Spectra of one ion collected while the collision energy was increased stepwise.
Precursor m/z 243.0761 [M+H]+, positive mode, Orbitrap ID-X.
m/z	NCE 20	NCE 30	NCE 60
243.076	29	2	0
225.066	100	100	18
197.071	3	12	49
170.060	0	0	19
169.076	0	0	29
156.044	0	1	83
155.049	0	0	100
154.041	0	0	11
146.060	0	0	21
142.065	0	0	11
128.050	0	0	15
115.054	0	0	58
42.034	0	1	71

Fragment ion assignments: 225.066 C13H9N2O2+; 197.071 C12H9N2O+; 169.076 C11H9N2+. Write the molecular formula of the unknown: C13H10N2O3. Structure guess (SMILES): Cn1cc(C(=O)O)c(-c2coc3ccccc23)n1.
